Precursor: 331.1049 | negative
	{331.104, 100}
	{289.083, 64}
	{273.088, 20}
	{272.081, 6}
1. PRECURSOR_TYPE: [M-H]-
2. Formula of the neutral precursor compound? C16H12N8O
3. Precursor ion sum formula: C16H11N8O-
4. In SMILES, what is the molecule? Cc1nc2ccc(-n3c(-c4nonc4N)nc4cnccc43)cc2[nH]1
5. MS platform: Orbitrap ID-X
6. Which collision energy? 20% (normalized)
